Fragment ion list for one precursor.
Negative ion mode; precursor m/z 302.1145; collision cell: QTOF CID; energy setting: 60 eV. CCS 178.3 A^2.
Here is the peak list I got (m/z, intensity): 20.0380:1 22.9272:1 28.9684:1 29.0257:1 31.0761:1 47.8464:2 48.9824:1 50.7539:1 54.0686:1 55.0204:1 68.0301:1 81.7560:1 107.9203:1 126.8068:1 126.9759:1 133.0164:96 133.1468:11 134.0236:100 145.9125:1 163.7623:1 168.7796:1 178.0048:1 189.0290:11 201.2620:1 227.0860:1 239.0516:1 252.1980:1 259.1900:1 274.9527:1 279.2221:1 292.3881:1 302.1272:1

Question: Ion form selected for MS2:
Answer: [M-H]-
Question: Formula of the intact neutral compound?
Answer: C15H17N3O4
Question: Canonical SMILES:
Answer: CNC(=O)C1CCCN(C(=O)c2ccc3oc(=O)[nH]c3c2)C1
